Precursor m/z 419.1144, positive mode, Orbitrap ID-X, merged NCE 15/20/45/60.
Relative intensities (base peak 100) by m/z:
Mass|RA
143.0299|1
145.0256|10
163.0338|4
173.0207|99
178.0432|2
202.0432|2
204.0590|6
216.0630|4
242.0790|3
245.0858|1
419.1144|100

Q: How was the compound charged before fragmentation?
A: [M+H]+
Q: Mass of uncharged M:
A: 418.1075
Q: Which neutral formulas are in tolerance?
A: C20H17F3N4OS (-0.9 ppm), C9H20ClF5N8OS (-4.4 ppm), C23H11FN8 (-4.7 ppm); 119 CHNOPSFCl formulas within 5 ppm
Q: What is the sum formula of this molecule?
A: C20H17F3N4OS
Q: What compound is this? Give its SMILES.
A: O=C(c1ccc(C(F)(F)F)cc1)N1CCN(c2ccc(-c3cccs3)nn2)CC1
